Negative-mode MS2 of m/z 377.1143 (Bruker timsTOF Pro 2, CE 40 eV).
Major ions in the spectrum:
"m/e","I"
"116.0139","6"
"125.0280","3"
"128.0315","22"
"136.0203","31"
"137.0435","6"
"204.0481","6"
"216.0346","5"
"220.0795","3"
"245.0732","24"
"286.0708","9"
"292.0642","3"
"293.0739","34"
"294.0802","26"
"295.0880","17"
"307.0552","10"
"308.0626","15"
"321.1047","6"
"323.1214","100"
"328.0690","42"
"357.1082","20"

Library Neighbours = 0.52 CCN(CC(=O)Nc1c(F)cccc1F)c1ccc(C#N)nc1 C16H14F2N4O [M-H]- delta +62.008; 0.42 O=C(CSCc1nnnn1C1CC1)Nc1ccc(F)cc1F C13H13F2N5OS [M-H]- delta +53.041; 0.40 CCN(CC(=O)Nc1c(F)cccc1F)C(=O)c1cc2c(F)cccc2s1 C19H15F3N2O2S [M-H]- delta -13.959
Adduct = [M-H]-
Candidate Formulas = C19H20F2N2O2S (+0.6 ppm), C24H23ClS (+1.8 ppm), C16H24FO7P (-7.4 ppm), C16H16F2N6O3 (-9.6 ppm); 138 CHNOPSFCl formulas within 10 ppm
Formula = C19H20F2N2O2S
Smiles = CCN(CC(=O)Nc1c(F)cccc1F)C(=O)c1csc2c1CCCC2
